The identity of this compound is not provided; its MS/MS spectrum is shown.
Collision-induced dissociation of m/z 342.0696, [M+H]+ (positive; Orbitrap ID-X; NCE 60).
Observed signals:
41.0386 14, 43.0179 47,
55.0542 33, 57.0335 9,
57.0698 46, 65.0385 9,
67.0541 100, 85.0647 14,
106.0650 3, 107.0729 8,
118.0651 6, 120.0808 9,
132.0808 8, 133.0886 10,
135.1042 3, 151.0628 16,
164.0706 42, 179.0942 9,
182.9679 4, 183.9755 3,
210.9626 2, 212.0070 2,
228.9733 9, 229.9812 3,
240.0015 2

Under [M+H]+, neutral M equals 342.0696 - 1.0073 = 341.0623 Da.
The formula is C15H20BrNO3 (-1.0 ppm, RDBE 6).
Sub-formulas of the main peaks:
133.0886 C9H11N+, loss of C6H10BrO3
85.0647 C5H9O+, loss of C10H12BrNO2
67.0541 C5H7+, loss of C10H14BrNO3
57.0698 C4H9+, loss of C11H12BrNO3; butyl cation
55.0542 C4H7+, loss of C11H14BrNO3
43.0179 C2H3O+, loss of C13H18BrNO2
41.0386 C3H5+, loss of C12H16BrNO3
Product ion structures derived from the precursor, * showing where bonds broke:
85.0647 *C1CCOCC1
Note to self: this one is CCN(c1cc(Br)cc(C(=O)O)c1C)C1CCOCC1, C15H20BrNO3.
Other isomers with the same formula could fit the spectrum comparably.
